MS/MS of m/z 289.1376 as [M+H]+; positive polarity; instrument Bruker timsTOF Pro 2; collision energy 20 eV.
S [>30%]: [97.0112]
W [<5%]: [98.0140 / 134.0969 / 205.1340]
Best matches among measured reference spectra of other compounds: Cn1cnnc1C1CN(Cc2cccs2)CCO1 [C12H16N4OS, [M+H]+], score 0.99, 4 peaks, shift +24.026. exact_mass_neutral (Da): 288.1296. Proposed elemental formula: C16H20N2OS. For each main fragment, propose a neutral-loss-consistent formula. 205.1340 C12H17N2O+, 134.0969 C9H12N+, 97.0112 C5H5S+. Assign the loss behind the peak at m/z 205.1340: C4H4S. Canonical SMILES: CC(N)C(=O)N(CCc1ccccc1)Cc1cccs1.
